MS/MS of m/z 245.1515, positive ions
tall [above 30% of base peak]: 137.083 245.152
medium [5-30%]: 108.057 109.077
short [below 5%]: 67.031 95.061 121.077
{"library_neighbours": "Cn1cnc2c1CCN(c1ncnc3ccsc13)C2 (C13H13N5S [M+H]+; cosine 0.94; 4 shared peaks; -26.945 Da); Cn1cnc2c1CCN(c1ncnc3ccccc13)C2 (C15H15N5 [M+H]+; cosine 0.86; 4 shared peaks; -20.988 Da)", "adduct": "[M+H]+", "formula": "C12H16N6", "rdbe": "8", "smiles": "Cc1cc(N2CCc3c(ncn3C)C2)nc(N)n1", "instrument": "Bruker timsTOF Pro 2", "collision_energy": "20/40/60 eV combined", "ccs": "159.9"}
